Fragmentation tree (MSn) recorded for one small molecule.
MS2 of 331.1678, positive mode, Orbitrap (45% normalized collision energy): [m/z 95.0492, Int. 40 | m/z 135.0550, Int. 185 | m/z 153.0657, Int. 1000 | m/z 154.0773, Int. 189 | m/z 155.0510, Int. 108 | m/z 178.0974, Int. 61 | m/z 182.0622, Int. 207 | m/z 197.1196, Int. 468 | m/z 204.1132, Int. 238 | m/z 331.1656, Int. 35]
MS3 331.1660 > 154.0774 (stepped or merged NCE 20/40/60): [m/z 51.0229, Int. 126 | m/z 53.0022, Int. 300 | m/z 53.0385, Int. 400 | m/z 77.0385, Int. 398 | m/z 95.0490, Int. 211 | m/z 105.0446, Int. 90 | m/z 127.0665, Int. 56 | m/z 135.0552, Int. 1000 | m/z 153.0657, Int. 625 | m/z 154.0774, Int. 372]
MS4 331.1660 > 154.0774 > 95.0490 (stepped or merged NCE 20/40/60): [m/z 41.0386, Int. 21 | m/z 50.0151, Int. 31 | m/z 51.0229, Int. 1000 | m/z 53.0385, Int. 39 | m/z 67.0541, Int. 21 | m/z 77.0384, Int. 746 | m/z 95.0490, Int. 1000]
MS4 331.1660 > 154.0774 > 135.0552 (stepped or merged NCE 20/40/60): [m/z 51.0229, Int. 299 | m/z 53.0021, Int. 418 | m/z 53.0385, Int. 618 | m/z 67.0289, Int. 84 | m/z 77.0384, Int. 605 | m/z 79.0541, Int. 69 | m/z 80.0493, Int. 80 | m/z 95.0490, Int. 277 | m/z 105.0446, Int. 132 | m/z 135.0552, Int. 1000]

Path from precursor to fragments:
C16H20FN6O+ -(C9H11N3O)-> C7H9FN3+
- Adduct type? [M+H]+
- Give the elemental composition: C16H19FN6O
- Can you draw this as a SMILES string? Cc1ncnc(N2CCN(C(=O)c3cc(C4CC4)[nH]n3)CC2)c1F
